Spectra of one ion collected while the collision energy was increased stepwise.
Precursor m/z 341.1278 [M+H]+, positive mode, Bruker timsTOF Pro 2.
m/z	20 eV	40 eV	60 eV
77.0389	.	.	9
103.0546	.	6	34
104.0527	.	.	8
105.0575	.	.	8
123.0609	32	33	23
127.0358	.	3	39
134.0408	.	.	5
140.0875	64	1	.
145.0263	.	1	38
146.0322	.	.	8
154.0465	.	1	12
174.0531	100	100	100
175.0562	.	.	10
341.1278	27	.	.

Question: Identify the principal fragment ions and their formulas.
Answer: 154.0465 C8H6F2N+; 145.0263 C7H4F3+; 140.0875 C8H11FN+; 127.0358 C7H5F2+; 123.0609 C8H8F+; 103.0546 C8H7+
Question: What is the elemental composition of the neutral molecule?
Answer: C17H16F4N2O
Question: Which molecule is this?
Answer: N-[2-(4-fluorophenyl)ethyl]-2-{[3-(trifluoromethyl)phenyl]amino}acetamide
Question: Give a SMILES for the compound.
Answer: c1cc(F)ccc1CCNC(=O)CNc1cccc(C(F)(F)F)c1
